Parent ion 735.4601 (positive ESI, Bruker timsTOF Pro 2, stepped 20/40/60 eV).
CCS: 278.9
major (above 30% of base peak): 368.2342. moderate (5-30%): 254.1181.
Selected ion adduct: [2M+H]+. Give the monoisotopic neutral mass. 367.2260. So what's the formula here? C22H29N3O2. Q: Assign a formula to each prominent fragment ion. 368.2342 C22H30N3O2+, 254.1181 C16H16NO2+. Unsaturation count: 10. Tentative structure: CNCC1CCN(C(=O)c2ccc(Oc3ccc(C(C)(C)C)cc3)nc2)C1.
